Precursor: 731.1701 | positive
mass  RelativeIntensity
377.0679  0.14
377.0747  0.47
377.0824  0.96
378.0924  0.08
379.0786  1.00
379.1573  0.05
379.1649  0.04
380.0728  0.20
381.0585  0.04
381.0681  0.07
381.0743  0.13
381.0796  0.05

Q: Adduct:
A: [2M+Na]+
Q: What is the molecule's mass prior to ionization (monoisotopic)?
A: 354.0902
Q: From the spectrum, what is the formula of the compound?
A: C17H20Cl2N2O2
Q: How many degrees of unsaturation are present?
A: 8
Q: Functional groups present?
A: amide, benzene ring, pyrrolidine, aryl chloride
Q: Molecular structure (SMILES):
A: O=C(NC1CCCC1)C1CCCN1C(=O)c1cc(Cl)ccc1Cl
Q: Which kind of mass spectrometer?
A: Bruker timsTOF Pro 2
Q: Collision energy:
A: 20 eV
Q: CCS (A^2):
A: 260.9
